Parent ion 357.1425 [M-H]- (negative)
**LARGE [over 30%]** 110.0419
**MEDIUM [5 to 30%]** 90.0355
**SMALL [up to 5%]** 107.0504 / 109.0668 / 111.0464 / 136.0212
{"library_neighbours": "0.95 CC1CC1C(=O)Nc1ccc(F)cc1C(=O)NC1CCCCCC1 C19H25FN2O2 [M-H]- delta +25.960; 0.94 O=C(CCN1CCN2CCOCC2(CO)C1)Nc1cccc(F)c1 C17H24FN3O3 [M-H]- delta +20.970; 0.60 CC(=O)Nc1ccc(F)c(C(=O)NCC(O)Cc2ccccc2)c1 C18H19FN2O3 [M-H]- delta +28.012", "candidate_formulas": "C20H20F2N2O2 (+1.4 ppm), C13H23N6O4P (-5.8 ppm), C25H20F2 (-9.9 ppm); 76 CHNOPSFCl formulas within 10 ppm", "formula": "C20H20F2N2O2", "smiles": "O=C(Nc1ccc(F)cc1)C1CCC(C(=O)Nc2ccc(F)cc2)CC1", "instrument": "Bruker timsTOF Pro 2", "collision_energy": "60 eV", "ccs": "184.6"}
